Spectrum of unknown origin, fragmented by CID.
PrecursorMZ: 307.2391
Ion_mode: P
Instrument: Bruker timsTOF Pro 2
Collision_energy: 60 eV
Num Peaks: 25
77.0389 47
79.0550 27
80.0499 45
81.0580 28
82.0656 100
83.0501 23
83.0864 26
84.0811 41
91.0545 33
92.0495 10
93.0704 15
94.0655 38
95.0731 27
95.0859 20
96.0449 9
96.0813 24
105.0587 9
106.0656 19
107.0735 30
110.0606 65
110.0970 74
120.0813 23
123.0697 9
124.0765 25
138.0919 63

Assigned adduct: [M+H]+. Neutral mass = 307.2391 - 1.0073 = 306.2318 Da.
Only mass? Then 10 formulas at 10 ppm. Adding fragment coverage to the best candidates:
C18H30N2O2 +3.6 ppm, 100%
C13H28F2N6 -8.3 ppm, 46%
C11H27FN8O +8.6 ppm, 48%
Formula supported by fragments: C18H30N2O2, +3.6 ppm, RDBE 5.
My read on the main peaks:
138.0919 C8H12NO+, loss of C10H19NO
110.0970 C7H12N+, loss of C11H19NO2
110.0606 C6H8NO+, loss of C12H23NO
107.0735 C7H9N+, loss of C11H22NO2
94.0655 C6H8N+, loss of C12H23NO2
91.0545 C7H7+, loss of C11H24N2O2
84.0811 C5H10N+, loss of C13H21NO2
82.0656 C5H8N+, loss of C13H23NO2
80.0499 C5H6N+, loss of C13H25NO2
Give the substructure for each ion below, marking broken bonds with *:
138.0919 *Cc1c(CC)noc1CC
110.0970 *NCC1(*)CCCCC1
Confirmed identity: 2-(3,5-diethyl-1,2-oxazol-4-yl)-N-[(1-ethylcyclohexyl)methyl]acetamide, C18H30N2O2, O=C(Cc1c(CC)noc1CC)NCC1(CC)CCCCC1
